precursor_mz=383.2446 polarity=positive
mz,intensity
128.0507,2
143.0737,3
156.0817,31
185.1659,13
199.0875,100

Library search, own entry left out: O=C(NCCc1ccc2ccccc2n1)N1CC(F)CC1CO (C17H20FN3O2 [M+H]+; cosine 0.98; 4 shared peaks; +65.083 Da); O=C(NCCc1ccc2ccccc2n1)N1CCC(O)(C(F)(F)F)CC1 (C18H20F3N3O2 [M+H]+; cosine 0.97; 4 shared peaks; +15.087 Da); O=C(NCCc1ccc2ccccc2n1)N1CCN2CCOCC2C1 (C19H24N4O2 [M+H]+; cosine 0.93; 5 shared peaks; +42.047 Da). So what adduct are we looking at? [M+H]+. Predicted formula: C22H30N4O2. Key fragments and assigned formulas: 199.0875 C12H11N2O+; 185.1659 C10H21N2O+; 156.0817 C11H10N+. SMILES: CC1CN(C2CCOCC2)CCN1C(=O)NCCc1ccc2ccccc2n1. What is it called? (2S)-2-methyl-4-(oxan-4-yl)-N-[2-(quinolin-2-yl)ethyl]piperazine-1-carboxamide. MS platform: Bruker timsTOF Pro 2. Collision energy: 40 eV. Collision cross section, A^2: 201.5.
